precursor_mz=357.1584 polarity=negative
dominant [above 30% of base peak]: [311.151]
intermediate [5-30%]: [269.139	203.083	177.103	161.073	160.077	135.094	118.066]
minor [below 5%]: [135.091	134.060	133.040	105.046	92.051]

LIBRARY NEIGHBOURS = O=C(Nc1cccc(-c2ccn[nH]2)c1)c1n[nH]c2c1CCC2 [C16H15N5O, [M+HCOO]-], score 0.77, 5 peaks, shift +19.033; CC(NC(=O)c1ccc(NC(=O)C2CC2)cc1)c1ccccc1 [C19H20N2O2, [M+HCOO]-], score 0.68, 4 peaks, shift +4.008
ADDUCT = [M+HCOO]-
NEUTRAL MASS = 312.1586
FORMULA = C17H20N4O2
FRAGMENTS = 311.151 C17H19N4O2-, 203.083 C11H11N2O2-, 177.103 C10H13N2O-, 161.073 C9H9N2O-, 160.077 C10H10NO-
NEUTRAL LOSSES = CH2O2 (formic acid from the adduct) to 311.151
RDBE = 10
SMILES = N(C(=O)NCc1cccnc1)C(C)c1cccc(NC(C)=O)c1
NAME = N-{3-[1-({[(pyridin-3-yl)methyl]carbamoyl}amino)ethyl]phenyl}acetamide
INSTRUMENT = Bruker timsTOF Pro 2
COLLISION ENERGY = stepped 20/40/60 eV
CCS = 185.2
